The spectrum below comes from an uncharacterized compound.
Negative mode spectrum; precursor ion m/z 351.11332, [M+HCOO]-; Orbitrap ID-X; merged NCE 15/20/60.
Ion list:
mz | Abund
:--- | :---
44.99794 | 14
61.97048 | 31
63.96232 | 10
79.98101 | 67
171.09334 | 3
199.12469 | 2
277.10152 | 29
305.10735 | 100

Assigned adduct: [M+HCOO]-. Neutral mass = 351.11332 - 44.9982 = 306.1151 Da.
Of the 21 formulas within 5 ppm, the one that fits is C14H18N4O2S (+0.2 ppm, RDBE 8).
With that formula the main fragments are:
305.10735 C14H17N4O2S-, loss of formic acid from the adduct (CH2O2)
79.98101 H2NO2S-, loss of C15H17N3O2
63.96232 O2S-, loss of C15H19N4O2
61.97048 NOS-, loss of C15H19N3O3
All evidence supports C14H18N4O2S with the connectivity NS(=O)(=O)CCc1cn(-c2cccc3c2CCCC3)nn1.
